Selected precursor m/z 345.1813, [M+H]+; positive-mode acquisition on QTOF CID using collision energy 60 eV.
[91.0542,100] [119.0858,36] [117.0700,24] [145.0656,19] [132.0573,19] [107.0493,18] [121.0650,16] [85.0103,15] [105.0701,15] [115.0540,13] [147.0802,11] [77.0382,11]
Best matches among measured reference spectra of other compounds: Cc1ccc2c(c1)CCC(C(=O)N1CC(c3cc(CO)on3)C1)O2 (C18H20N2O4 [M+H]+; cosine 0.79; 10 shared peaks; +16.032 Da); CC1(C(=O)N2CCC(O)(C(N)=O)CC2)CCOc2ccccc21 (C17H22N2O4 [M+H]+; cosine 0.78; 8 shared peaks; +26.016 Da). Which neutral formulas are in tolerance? C12H30ClN4O3P (-1.1 ppm), C19H24N2O4 (+1.2 ppm), C13H26F2N2O6 (-5.4 ppm), C11H29ClN6O2S (-6.1 ppm), C11H25FN4O7 (+9.6 ppm); 51 CHNOPSFCl formulas within 10 ppm. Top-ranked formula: C19H24N2O4. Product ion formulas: 145.0656 C10H9O+, 132.0573 C9H8O+, 119.0858 C9H11+, 117.0700 C9H9+, 91.0542 C7H7+. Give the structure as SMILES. c1cc(CNC(=O)c2c(CC)noc2C)ccc1OCC1CCCO1.
